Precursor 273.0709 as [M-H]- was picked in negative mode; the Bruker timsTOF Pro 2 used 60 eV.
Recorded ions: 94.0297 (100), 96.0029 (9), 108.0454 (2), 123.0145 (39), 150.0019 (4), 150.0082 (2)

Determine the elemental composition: C14H14N2O2S. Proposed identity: N-[3-(methylsulfanyl)phenyl]-2-(2-oxo-1,2-dihydropyridin-1-yl)acetamide. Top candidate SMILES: CSc1cccc(NC(=O)Cn2ccccc2=O)c1.
